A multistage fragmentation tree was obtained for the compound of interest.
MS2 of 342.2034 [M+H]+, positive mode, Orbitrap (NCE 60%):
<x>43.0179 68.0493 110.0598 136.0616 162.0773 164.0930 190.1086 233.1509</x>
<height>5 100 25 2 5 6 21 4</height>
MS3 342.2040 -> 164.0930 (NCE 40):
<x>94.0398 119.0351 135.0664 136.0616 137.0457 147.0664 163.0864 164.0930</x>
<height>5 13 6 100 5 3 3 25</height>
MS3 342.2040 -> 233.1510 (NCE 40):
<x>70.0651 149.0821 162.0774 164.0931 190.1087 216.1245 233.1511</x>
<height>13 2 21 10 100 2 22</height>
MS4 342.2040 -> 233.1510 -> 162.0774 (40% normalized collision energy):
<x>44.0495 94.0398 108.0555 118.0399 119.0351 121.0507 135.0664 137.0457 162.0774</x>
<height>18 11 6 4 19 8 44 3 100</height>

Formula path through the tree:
C17H24N7O+ -(C10H14N2O)-> C7H10N5+
C17H24N7O+ -(C6H7NO)-> C11H17N6+ -(C4H9N)-> C7H8N5+
{"formula": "C17H23N7O", "smiles": "CCn1cnc2c(N3CCN(Cc4c(C)noc4C)CC3)ncnc21"}
